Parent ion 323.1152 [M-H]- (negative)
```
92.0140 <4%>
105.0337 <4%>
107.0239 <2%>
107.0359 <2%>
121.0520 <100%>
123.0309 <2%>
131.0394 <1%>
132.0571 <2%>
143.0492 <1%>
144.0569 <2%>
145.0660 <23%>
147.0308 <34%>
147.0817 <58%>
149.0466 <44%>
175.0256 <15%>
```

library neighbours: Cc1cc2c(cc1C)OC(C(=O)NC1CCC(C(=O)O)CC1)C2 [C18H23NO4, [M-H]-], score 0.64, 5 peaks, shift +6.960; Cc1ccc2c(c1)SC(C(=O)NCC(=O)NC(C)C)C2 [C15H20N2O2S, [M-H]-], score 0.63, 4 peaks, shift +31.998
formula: C17H16N4O3
fragments: 149.0466 C6H5N4O-, 147.0817 C10H11O-, 121.0520 C5H5N4-
smiles: Cc1cc2c(cc1C)OC(C(=O)Nc1nnc(-c3ccoc3)[nH]1)C2
instrument: Bruker timsTOF Pro 2
collision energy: 60 eV
ccs: 185.9
